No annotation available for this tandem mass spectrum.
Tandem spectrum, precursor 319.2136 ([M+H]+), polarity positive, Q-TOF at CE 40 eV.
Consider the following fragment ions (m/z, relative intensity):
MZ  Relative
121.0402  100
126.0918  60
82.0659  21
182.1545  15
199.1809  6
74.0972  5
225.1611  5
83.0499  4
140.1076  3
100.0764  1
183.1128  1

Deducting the [M+H]+ adduct from the precursor gives 319.2136 - 1.0073 = 318.2063 Da.
formula_candidates=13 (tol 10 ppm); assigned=C17H26N4O2; error=+2.3 ppm; rdbe=7
Interpreting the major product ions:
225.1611 C12H21N2O2+, loss of C5H6N2
199.1809 C11H23N2O+, loss of C6H4N2O
182.1545 C11H20NO+, loss of C6H7N3O
126.0918 C7H12NO+, loss of C10H15N3O
121.0402 C6H5N2O+, loss of C11H22N2O
82.0659 C5H8N+, loss of C12H19N3O2
74.0972 C4H12N+, loss of C13H15N3O2
Matched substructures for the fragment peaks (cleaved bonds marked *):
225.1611 *C(=O)N1CCC(CC(=O)N(C)C(C)C)CC1
199.1809 *N1CCC(CC(=O)N(C)C(C)C)CC1
182.1545 *CCC(CC*)CC(=O)N(C)C(C)C
121.0402 *C(=O)Nc1ccncc1
The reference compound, CC(C)N(C)C(=O)CC1CCN(C(=O)Nc2ccncc2)CC1, has the formula C17H26N4O2.
